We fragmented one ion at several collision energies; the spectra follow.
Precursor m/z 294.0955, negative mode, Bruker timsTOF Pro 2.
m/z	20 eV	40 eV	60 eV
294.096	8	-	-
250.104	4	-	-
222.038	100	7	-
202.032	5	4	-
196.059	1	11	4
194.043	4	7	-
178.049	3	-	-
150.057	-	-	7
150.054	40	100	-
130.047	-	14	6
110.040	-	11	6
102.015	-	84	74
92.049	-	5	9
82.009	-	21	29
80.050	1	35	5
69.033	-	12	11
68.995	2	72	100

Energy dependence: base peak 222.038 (C8H7F3NO3-) at low CE -> 68.995 (CF3-) at high CE.
ADDUCT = [M-H]-
FRAGMENTS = 222.038 C8H7F3NO3-, 196.059 C7H9F3NO2-, 150.054 C6H7F3N-, 130.047 C6H6F2N-, 102.015 C4H2F2N-, 80.050 C5H6N-, 69.033 C4H5O-, 68.995 CF3-
FORMULA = C12H16F3NO4
SMILES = O=C(O)C1CC(C(F)(F)F)CCN1C(=O)OCC1CC1
